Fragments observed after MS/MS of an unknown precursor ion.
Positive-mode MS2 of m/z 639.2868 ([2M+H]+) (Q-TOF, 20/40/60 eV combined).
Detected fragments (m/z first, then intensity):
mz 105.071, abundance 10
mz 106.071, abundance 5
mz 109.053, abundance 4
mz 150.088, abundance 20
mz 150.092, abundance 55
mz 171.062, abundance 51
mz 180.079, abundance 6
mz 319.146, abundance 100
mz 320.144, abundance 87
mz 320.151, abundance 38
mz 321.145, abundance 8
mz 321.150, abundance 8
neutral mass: 319.1384
precursor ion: C36H39F4N2O4+
fragments: 171.062 C9H9F2O+
formula: C18H19F2NO2
rdbe: 9
groups: amide; benzene ring
smiles: Cc1ccccc1CC(=O)NC(C)c1cccc(OC(F)F)c1
name: N-{1-[3-(difluoromethoxy)phenyl]ethyl}-2-(2-methylphenyl)acetamide
